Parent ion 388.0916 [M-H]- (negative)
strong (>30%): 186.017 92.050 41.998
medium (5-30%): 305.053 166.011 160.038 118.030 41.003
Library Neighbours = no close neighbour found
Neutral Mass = 389.0987
Formula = C19H14F3N3O3
Diagnostic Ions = 41.998 = cyanate
Groups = amide, benzene ring, trifluoromethyl
Smiles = Cc1cc(C(=O)Nc2cccc(C(=O)Nc3cccc(C(F)(F)F)c3)c2)on1
Instrument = Orbitrap ID-X
Collision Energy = NCE 60%
